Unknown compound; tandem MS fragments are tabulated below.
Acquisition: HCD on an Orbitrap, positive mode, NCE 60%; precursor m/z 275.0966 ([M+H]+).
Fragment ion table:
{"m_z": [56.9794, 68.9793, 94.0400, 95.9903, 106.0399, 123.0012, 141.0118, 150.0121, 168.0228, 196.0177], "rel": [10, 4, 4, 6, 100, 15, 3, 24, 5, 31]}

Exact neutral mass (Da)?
274.0888
Precursor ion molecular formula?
C13H15N4OS+
Peak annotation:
150.0121 C6H4N3S+, 95.9903 C4H2NS+, 68.9793 C3HS+
Note: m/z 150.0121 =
C6H4N3S+
Q: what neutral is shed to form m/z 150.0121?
C7H11NO
So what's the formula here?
C13H14N4OS
Note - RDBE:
9
Key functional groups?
amide; imidazole; thiazole
Structure, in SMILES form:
C=CCN(C(=O)c1csc(-c2cnc[nH]2)n1)C1CC1
